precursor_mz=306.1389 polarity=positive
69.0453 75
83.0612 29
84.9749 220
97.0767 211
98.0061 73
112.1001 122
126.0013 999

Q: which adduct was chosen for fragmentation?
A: [M+H]+
Q: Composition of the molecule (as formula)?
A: C14H19N5OS
Q: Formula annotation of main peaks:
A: 126.0013 C5H4NOS+, 112.1001 C6H12N2+, 97.0767 C5H9N2+
Q: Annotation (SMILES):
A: CCN1CCN(C(=O)c2csnc2C)CC1c1ncc[nH]1
Q: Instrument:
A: Bruker timsTOF Pro 2
Q: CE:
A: 60 eV
Q: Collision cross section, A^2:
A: 168.7
